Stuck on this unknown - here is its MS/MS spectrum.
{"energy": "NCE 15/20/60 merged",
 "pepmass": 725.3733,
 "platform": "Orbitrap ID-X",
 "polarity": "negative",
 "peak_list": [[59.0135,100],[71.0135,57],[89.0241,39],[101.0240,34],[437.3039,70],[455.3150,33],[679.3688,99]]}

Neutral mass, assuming [M+HCOO]-: 725.3733 - 44.9982 = 680.3751 Da.
Exam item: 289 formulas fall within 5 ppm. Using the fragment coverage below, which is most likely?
C36H59Cl2N4O2P -0.3 ppm, 100%
C33H56N6O5S2 -0.4 ppm, 100%
C36H56O12 -3.1 ppm, 100%
Equal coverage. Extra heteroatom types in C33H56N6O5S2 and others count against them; C36H56O12 stands (-3.1 ppm, RDBE 9).
The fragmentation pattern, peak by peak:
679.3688 C36H55O12-, loss of formic acid from the adduct (CH2O2)
455.3150 C29H43O4-, loss of C8H14O10
437.3039 C29H41O3-, loss of C8H16O11
101.0240 C4H5O3-, loss of C33H52O11
89.0241 C3H5O3-, loss of C34H52O11
71.0135 C3H3O2-, loss of C34H54O12
59.0135 C2H3O2-, loss of C35H54O12; acetate or sugar cross-ring ion
Assigned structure CC1(C)CCC2(C(=O)OC3OC(CO)C(O)C(O)C3O)CCC3(C)C(=CCC4C5(C)CC(O)C(O)C(C)(C(=O)O)C5CCC43C)C2C1O; molecular formula C36H56O12.
